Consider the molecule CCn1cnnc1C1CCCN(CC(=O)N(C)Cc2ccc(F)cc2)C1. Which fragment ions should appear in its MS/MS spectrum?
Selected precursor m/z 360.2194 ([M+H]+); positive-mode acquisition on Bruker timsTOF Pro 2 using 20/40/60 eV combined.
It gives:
[96.0563, 7%]  [96.0814, 7%] [C6H10N+]  [109.0457, 8%] [C7H6F+]  [122.0723, 6%]
[124.0878, 38%]  [150.1038, 42%]  [193.1457, 63%]  [360.2206, 100%] [C19H27FN5O+]
